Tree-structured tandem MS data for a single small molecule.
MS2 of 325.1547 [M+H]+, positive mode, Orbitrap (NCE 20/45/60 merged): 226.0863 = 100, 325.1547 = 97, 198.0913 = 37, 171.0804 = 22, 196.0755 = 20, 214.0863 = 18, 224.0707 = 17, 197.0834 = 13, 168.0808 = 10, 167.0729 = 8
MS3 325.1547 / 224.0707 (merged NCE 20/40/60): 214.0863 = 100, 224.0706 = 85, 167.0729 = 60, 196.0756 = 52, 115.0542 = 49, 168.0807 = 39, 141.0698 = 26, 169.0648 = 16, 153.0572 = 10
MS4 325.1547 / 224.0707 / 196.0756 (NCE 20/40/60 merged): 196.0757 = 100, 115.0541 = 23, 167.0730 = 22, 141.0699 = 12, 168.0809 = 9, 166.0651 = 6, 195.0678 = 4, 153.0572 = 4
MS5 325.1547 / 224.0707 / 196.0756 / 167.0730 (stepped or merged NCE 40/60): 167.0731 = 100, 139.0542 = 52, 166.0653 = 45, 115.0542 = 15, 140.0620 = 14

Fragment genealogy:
C19H21N2O3+, minus C5H11NO gives C14H10NO2+, minus CO gives C13H10NO+, minus CHO gives C12H9N+
Predicted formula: C19H20N2O3
2D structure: O=C(c1cncc(-c2ccc3c(c2)CCO3)c1)N1CCCC1CO
